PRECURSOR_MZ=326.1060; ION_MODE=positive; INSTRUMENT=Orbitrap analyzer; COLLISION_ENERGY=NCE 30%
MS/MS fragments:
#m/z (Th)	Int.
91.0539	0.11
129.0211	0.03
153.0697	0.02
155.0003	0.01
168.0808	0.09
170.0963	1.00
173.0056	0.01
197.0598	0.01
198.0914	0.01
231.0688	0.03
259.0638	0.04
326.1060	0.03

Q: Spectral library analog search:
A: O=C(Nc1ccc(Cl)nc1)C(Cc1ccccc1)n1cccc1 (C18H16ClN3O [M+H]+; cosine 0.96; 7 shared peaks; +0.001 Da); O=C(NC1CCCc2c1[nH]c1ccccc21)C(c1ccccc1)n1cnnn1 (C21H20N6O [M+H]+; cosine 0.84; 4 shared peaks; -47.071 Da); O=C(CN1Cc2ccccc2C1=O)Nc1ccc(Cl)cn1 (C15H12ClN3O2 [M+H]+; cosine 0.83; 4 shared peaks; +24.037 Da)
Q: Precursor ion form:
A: [M+H]+
Q: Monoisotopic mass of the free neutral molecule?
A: 325.0982
Q: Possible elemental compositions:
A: C18H16ClN3O (+1.6 ppm), C9H20N5O4PS (+4.2 ppm), C11H18F2N3O4P (-4.8 ppm); 28 CHNOPSFCl formulas within 5 ppm
Q: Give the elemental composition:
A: C18H16ClN3O
Q: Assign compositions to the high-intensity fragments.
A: 259.0638 C14H12ClN2O+, 170.0963 C12H12N+, 168.0808 C12H10N+, 129.0211 C5H6ClN2+, 91.0539 C7H7+
Q: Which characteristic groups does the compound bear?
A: amide; benzene ring; pyridine; aryl chloride
Q: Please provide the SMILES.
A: O=C(Nc1ccc(Cl)cn1)C(Cc1ccccc1)n1cccc1
